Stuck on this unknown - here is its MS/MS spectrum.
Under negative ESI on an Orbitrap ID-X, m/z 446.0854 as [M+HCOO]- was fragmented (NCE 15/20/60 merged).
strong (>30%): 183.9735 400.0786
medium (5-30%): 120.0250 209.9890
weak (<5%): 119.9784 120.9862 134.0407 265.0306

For [M+HCOO]- the neutral molecule weighs 446.0854 - 44.9982 = 401.0872.
Formula: C19H17ClFN5S, -1.3 ppm, RDBE 13 (one of 93 candidates at 5 ppm).
Product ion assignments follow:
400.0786 C19H16ClFN5S-, loss of formic acid from the adduct (CH2O2)
183.9735 C6H3ClN3S-, loss of C14H15FN2O2
120.0250 C7H3FN-, loss of C13H15ClN4O2S
Substructures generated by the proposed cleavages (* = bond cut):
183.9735 *Nc1ncnc2sc(Cl)cc12
120.0250 *c1ccc(F)c(C#N)c1
What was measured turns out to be N#Cc1cc(CN2CCC(Nc3ncnc4sc(Cl)cc34)CC2)ccc1F, i.e. C19H17ClFN5S.
What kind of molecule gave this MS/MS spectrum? Piperidines / Benzylpiperidines
